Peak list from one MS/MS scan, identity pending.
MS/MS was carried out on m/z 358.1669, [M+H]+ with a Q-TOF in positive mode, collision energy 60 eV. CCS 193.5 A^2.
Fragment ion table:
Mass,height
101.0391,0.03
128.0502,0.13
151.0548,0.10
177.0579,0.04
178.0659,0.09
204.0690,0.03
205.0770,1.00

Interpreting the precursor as [M+H]+ gives M = 358.1669 - 1.0073, i.e. 357.1596 Da.
10 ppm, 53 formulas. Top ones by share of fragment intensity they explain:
C18H20FN5O2 -1.3 ppm, 100%
C9H22F2N9O2P -1.7 ppm, 95%
C21H19N5O +1.9 ppm, 100%
C19H24N3O2P -2.8 ppm, 100%
C18H23N5OS -7.6 ppm, 100%
Candidate C21H19N5O preferred (+1.9 ppm, RDBE 15); candidates such as C18H20FN5O2 achieve the same coverage only with more heteroatom kinds.
Key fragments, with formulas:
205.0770 C14H9N2+, loss of C7H11N3O
204.0690 C14H8N2+, loss of C7H12N3O
128.0502 C9H6N+, loss of C12H14N4O
Here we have N-[1-(1H-pyrazol-1-yl)propan-2-yl]-2-(pyridin-3-yl)quinoline-4-carboxamide, C21H19N5O, whose SMILES is CC(Cn1cccn1)NC(=O)c1cc(-c2cccnc2)nc2ccccc12.
